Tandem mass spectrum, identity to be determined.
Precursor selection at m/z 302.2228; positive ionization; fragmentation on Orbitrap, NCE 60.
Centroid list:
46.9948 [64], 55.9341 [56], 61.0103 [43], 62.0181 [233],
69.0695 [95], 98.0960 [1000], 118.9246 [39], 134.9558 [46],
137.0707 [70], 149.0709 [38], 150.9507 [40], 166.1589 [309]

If [M+H]+ is correct, the neutral compound is 302.2228 - 1.0073 = 301.2155 Da.
Candidates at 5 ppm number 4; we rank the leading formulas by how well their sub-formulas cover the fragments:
C18H27N3O +0.4 ppm, 74%
C15H28FN3O2 -3.4 ppm, 69%
C8H25F2N9O +1.7 ppm, 0%
C13H27F4N3 +4.7 ppm, 0%
Record: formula C18H27N3O; mass accuracy +0.4 ppm; RDBE 7; chosen by fragment support.
Top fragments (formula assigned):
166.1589 C11H20N+, loss of C7H8N2O
149.0709 C8H9N2O+, loss of C10H19N
137.0707 C7H9N2O+, loss of C11H19N
98.0960 C6H12N+, loss of C12H16N2O
69.0695 C5H9+, loss of C13H19N3O
Product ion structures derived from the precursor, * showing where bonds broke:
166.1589 *CC1CCN(C2CCCC2)CC1
149.0709 *Cn1nc(C2CC2)ccc1=O
137.0707 *n1nc(C2CC2)ccc1=O
69.0695 *C1CCCC1
The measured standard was 2-[(1-cyclopentylpiperidin-4-yl)methyl]-6-cyclopropyl-2,3-dihydropyridazin-3-one (C18H27N3O), SMILES n1c(C2CC2)ccc(=O)n1CC1CCN(C2CCCC2)CC1.
